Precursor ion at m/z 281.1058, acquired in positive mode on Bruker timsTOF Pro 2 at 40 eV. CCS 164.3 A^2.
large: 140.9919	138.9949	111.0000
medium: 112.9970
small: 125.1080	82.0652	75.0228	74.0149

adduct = [M+H]+
candidate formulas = C9H14F2N4O4 (+0.8 ppm), C14H17ClN2O2 (+2.4 ppm), C10H10F2N8 (-4.0 ppm), C20H12N2 (-5.4 ppm), C10H21N2O3PS (-9.0 ppm); 32 CHNOPSFCl formulas within 10 ppm
formula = C14H17ClN2O2
fragments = 138.9949 C7H4ClO+, 111.0000 C6H4Cl+
smiles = NC(=O)CC1CCN(C(=O)c2cccc(Cl)c2)CC1
